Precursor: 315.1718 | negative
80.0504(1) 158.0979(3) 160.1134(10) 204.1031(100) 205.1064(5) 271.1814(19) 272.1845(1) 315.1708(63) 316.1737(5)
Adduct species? [M-H]-. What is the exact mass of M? 316.1787. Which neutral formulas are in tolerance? C18H24N2O3 (+1.2 ppm), C13H27F3N2OS (-1.7 ppm), C16H29O4P (-4.0 ppm), C16H21FN6 (-6.6 ppm); 24 CHNOPSFCl formulas within 10 ppm. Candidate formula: C18H24N2O3. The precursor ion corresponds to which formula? C18H23N2O3-. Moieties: carboxylic acid; urea; benzene ring; piperidine. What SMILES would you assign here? CC1CC1CNC(=O)N1CCC(c2ccccc2C(=O)O)CC1. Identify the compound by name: 2-(1-{[(2-methylcyclopropyl)methyl]carbamoyl}piperidin-4-yl)benzoic acid. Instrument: Bruker timsTOF Pro 2. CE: 20 eV. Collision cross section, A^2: 180.6.
